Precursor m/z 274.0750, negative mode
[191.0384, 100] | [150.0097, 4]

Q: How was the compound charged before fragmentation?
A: [M-H]-
Q: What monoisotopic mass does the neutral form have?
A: 275.0825
Q: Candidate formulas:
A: C14H14ClN3O (-1.0 ppm), C7H10F5N5O (+6.3 ppm), C11H14FNO6 (+6.4 ppm), C15H17NS2 (+7.4 ppm); 30 CHNOPSFCl formulas within 10 ppm
Q: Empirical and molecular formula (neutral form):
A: C14H14ClN3O
Q: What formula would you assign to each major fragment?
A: 191.0384 C10H8ClN2-
Q: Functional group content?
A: amide; benzene ring; pyrazole; aryl chloride
Q: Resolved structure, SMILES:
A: C1(NC(=O)c2cn(-c3ccc(Cl)cc3)nc2C)CC1
Q: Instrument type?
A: Bruker timsTOF Pro 2
Q: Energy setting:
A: 20 eV
Q: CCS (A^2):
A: 169.8
